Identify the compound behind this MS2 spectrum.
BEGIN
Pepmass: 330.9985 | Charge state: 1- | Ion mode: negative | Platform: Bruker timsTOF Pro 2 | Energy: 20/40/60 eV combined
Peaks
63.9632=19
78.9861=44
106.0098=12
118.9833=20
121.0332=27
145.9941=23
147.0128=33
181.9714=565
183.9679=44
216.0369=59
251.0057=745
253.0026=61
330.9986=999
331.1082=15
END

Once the [M-H]- adduct is accounted for, M = 330.9985 + 1.0073 = 332.0058 Da.
formula_candidates=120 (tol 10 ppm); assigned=C12H13ClN2O3S2; error=+0.5 ppm; rdbe=7
Annotated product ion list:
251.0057 C11H8ClN2OS-, loss of CH4O2S
216.0369 C11H8N2OS-, loss of CH4ClO2S
181.9714 C7H3ClN2S-, loss of C5H9O3S
147.0128 C5H7O3S-, loss of C7H5ClN2S
78.9861 CH3O2S-, loss of C11H9ClN2OS
Each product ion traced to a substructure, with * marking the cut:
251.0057 *C(C)(C)C(=O)Nc1nc2ccc(Cl)cc2s1
216.0369 *c1ccc2nc(NC(=O)C(*)(C)C)sc2c1
181.9714 *Nc1nc2ccc(Cl)cc2s1
147.0128 *C(=O)C(C)(C)S(C)(=O)=O
Conclusion: N-(6-chloro-1,3-benzothiazol-2-yl)-2-methanesulfonyl-2-methylpropanamide, C12H13ClN2O3S2, CC(C)(C(=O)Nc1nc2ccc(Cl)cc2s1)S(C)(=O)=O.
